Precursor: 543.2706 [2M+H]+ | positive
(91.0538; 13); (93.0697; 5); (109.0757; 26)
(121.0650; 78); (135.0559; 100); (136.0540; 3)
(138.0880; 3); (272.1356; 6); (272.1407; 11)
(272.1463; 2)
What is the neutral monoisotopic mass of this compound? 271.1321
Proposed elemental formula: C15H17N3O2
Exercise: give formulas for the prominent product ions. 135.0559 C7H7N2O+; 121.0650 C8H9O+; 109.0757 C6H9N2+
Telltale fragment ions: 91.0538 = benzyl/tropylium
Annotation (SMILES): COc1ccccc1CNC(=O)NCc1cccnc1
Instrument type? Bruker timsTOF Pro 2
CE: 60 eV
Collision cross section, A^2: 211.8
